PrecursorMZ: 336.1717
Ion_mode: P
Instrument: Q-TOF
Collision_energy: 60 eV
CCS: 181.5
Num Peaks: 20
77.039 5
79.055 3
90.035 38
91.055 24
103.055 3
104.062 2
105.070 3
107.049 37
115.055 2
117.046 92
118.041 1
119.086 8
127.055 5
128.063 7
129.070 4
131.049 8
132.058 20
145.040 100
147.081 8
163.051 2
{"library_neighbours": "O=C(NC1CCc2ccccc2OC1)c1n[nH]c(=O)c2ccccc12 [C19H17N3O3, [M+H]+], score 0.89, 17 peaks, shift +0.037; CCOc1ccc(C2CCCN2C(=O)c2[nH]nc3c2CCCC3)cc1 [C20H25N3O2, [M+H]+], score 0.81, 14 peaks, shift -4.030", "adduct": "[M+H]+", "formula": "C20H21N3O2", "precursor_ion": "C20H22N3O2+", "fragments": "145.040 C8H5N2O+; 132.058 C7H6N3+; 117.046 C7H5N2+; 107.049 C7H7O+; 91.055 C7H7+", "diagnostic_ions": "91.055 = benzyl/tropylium, 77.039 = phenyl", "smiles": "CCOc1ccc(C2CCCN2C(=O)c2cn3ccccc3n2)cc1", "name": "2-(4-ethoxyphenyl)-1-{imidazo[1,2-a]pyridine-2-carbonyl}pyrrolidine"}
